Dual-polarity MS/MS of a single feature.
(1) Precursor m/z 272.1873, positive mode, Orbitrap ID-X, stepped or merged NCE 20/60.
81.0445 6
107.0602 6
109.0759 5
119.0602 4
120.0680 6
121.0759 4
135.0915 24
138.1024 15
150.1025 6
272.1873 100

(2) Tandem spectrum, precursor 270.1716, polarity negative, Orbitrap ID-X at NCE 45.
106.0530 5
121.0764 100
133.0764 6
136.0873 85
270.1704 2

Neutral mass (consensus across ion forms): 271.1800 from 272.1873 as [M+H]+; 271.1789 from 270.1716 as [M-H]-
Which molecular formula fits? C15H21N5
Key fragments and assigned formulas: from the [M-H]- precursor, 136.0873 C7H10N3-, 133.0764 C8H9N2-, 121.0764 C7H9N2-, 106.0530 C6H6N2-
Which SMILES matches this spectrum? CCc1cc(N2CCC(c3ncc[nH]3)CC2)nc(C)n1
